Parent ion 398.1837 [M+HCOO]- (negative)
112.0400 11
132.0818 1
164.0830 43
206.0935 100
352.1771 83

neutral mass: 353.1852
candidate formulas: C19H23N5O2 (+0.9 ppm), C16H24FN5O3 (-2.3 ppm), C14H21F2N9 (-9.3 ppm), C17H33Cl2NO2 (-9.4 ppm); 33 CHNOPSFCl formulas within 10 ppm
formula: C19H23N5O2
fragments: 352.1771 C19H22N5O2-; 206.0935 C10H12N3O2-; 164.0830 C8H10N3O-
groups: amide, lactam, pyridine, pyrazole
smiles: N(Cc1cnn(C)c1)C(=O)C1CCC(=O)N(C2CC2)C1c1ccncc1
instrument: Bruker timsTOF Pro 2
collision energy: 20/40/60 eV combined
ccs: 201.9
